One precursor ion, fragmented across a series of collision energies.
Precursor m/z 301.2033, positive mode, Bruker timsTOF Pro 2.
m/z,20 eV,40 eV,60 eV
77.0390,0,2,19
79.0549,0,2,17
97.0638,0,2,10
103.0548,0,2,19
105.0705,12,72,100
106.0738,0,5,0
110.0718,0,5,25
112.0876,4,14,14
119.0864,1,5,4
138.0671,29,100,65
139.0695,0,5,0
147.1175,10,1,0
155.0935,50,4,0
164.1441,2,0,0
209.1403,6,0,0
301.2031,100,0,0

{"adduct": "[M+H]+", "fragments": "155.0935 C6H11N4O+, 138.0671 C6H8N3O+, 112.0876 C5H10N3+, 110.0718 C5H8N3+, 79.0549 C6H7+, 77.0390 C6H5+", "formula": "C17H24N4O", "smiles": "Cc1ccccc1C(C)(C)CNC(=O)Nc1cc(C)n(C)n1"}
